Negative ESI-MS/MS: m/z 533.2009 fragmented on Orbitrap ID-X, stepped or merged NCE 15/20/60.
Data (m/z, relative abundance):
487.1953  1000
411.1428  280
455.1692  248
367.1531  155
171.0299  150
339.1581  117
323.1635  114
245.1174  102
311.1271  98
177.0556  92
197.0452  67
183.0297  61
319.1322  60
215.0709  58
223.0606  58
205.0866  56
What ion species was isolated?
[M+HCOO]-
Calculate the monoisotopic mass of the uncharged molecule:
488.2046
Formula, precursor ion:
C27H33O11-
Formula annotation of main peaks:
487.1953 C26H31O9-, 455.1692 C25H27O8-, 411.1428 C23H23O7-, 367.1531 C22H23O5-, 171.0299 C7H7O5-
Which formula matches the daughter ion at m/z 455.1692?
C25H27O8-
What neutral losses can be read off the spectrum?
CH2O2 (formic acid from the adduct) to 487.1953
Elemental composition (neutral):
C26H32O9
Unsaturation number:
11
Superclass/class:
Lipids and lipid-like molecules > Steroids and steroid derivatives > Steroid lactones
Can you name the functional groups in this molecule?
ester; lactone; ketone; alcohol; methoxy
Enter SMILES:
C=C1CC2C3(C)C(=C(O)C(=O)C2(C)C2(C(=O)OC)C(=O)C(C)OC(=O)C12C)C(C)(C)C(=O)CC3O
